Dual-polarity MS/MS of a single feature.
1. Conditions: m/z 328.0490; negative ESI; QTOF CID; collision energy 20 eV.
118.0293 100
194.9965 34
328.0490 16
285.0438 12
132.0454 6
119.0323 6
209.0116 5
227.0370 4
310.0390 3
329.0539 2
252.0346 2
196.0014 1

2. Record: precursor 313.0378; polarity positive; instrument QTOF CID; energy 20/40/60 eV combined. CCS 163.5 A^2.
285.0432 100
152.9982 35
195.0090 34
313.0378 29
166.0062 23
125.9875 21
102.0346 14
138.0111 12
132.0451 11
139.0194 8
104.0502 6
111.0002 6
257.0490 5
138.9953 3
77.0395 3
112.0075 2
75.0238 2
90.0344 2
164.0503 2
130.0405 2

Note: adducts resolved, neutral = 329.0563 from 328.0490 as [M-H]-, 329.0571 from 313.0378 as [M+H-NH3]+.
- Which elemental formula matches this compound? C16H12ClN3O3
- Peak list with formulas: from the [M-H]- precursor, 285.0438 C15H10ClN2O2-; 209.0116 C9H6ClN2O2-; 194.9965 C8H4ClN2O2-; 132.0454 C8H6NO-; 118.0293 C7H4NO-
- Output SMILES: N#Cc1ccccc1OCC(=O)Nc1cccc(Cl)c1C(N)=O
